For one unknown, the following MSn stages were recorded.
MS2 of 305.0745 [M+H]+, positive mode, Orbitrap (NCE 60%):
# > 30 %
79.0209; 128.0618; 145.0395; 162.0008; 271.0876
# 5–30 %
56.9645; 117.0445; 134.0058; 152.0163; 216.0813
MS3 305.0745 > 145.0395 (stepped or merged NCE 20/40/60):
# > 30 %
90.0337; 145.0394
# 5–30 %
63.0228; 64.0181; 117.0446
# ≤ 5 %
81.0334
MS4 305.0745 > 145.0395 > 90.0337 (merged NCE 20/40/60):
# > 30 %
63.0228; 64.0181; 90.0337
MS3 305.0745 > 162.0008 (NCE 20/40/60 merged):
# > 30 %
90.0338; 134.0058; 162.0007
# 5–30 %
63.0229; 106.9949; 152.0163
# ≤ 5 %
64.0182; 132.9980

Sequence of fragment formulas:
C18H13N2OS+ -(C10H8S)-> C8H5N2O+ -(C2HNO)-> C6H4N+
C18H13N2OS+ -(C10H9N)-> C8H4NOS+
1. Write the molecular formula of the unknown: C18H12N2OS
2. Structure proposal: O=c1c2ccccc2nc(S)n1-c1cccc2ccccc12
